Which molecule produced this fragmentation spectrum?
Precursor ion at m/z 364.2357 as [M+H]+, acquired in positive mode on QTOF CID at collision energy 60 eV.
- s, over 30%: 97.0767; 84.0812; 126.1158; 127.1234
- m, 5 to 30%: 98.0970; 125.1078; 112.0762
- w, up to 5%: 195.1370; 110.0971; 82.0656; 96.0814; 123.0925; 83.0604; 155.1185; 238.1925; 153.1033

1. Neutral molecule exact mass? 363.2270
2. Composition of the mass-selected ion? C18H30N5O3+
3. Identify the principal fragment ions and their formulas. 127.1234 C7H15N2+; 126.1158 C7H14N2+; 125.1078 C7H13N2+; 112.0762 C6H10NO+; 110.0971 C7H12N+; 98.0970 C6H12N+; 97.0767 C5H9N2+; 84.0812 C5H10N+
4. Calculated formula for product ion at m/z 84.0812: C5H10N+
5. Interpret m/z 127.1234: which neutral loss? C11H15N3O3
6. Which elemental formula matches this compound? C18H29N5O3
7. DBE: 7
8. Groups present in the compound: amide, lactam, tertiary amine, piperazine
9. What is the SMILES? c1(NC(=O)C(CC)N2CCN(C3CCCCNC3=O)CC2)cc(C)on1
